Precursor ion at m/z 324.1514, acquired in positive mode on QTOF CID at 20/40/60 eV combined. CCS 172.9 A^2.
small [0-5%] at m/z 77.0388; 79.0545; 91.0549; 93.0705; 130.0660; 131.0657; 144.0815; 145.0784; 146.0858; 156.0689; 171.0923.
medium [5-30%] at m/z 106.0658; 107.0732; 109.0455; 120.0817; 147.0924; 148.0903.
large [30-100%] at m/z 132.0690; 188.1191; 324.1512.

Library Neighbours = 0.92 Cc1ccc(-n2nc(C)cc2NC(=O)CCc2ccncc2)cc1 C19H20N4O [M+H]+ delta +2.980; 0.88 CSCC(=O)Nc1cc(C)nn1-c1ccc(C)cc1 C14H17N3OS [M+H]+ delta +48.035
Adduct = [M+H]+
Formula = C19H18FN3O
Precursor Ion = C19H19FN3O+
Fragments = 109.0455 C7H6F+; 107.0732 C7H9N+
Rdbe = 12
Name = 2-(2-fluorophenyl)-N-[3-methyl-1-(4-methylphenyl)-1H-pyrazol-5-yl]acetamide
Smiles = Cc1ccc(-n2nc(C)cc2NC(=O)Cc2ccccc2F)cc1
